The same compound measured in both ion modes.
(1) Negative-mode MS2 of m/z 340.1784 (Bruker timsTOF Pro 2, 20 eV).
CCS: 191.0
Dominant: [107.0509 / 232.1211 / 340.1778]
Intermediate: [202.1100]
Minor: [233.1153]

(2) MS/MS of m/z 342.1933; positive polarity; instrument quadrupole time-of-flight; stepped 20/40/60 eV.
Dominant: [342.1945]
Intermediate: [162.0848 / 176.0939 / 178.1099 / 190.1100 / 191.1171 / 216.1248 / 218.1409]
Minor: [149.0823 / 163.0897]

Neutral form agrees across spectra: 341.1857 from 340.1784 as [M-H]-; 341.1860 from 342.1933 as [M+H]+.
Best-fit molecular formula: C18H23N5O2
Determine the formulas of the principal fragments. from the [M+H]+ precursor, 218.1409 C11H16N5+; 216.1248 C11H14N5+; 190.1100 C9H12N5+; 178.1099 C8H12N5+; 176.0939 C8H10N5+
Identify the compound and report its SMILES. Cc1cccc(OCC(O)CNc2cc(C(C)C)nc3ncnn23)c1
